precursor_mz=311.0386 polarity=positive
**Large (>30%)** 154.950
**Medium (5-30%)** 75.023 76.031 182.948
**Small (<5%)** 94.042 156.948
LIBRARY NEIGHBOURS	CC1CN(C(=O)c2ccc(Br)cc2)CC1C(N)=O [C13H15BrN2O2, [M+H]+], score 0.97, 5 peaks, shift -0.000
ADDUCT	[M+H]+
NEUTRAL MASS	310.0317
FORMULA	C13H15BrN2O2
PRECURSOR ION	C13H16BrN2O2+
FRAGMENTS	154.950 C6H4Br+, 76.031 C6H4+, 75.023 C6H3+
NAME	(3S,4S)-1-(2-bromobenzoyl)-4-methylpyrrolidine-3-carboxamide
SMILES	CC1CN(C(=O)c2ccccc2Br)CC1C(N)=O
INSTRUMENT	Bruker timsTOF Pro 2
COLLISION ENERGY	60 eV
CCS	156.3
